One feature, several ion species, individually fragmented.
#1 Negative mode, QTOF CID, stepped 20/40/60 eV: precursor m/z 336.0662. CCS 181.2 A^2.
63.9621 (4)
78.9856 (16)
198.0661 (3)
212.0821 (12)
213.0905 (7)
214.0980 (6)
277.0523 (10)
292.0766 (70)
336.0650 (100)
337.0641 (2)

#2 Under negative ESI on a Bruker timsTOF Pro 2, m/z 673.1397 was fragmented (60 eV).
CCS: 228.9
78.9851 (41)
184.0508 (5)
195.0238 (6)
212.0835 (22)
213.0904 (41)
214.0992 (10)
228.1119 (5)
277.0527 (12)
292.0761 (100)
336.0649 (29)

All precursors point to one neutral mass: 337.0735 from 336.0662 as [M-H]-; 337.0735 from 673.1397 as [2M-H]-.
Q: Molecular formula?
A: C14H15N3O5S
Q: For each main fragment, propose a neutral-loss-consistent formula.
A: from the [2M-H]- precursor, 292.0761 C13H14N3O3S-; 214.0992 C12H12N3O-; 212.0835 C12H10N3O-; 78.9851 CH3O2S-
Q: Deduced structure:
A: CS(=O)(=O)c1nc(C(=O)N2CCCC2C(=O)O)c2ccccn12
